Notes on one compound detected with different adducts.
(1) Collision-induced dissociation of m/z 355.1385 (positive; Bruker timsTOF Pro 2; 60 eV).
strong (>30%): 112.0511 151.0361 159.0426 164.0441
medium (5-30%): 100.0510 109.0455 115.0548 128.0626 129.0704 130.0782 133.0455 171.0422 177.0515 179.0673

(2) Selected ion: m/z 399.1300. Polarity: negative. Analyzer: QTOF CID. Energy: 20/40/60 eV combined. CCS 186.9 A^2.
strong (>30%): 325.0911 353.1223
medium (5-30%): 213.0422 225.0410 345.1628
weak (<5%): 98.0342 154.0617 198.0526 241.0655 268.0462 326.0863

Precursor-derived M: 354.1312 from 355.1385 as [M+H]+; 354.1318 from 399.1300 as [M+HCOO]-.
Which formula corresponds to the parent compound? C16H17F3N4O2. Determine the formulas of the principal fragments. from the [M+HCOO]- precursor, 353.1223 C16H16F3N4O2-, 98.0342 C3H4N3O-. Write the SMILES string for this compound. Cn1cnn(CC(=O)NC2(c3cccc(C(F)(F)F)c3)CCC2)c1=O. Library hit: 2-(4-methyl-5-oxo-4,5-dihydro-1H-1,2,4-triazol-1-yl)-N-{1-[3-(trifluoromethyl)phenyl]cyclobutyl}acetamide.
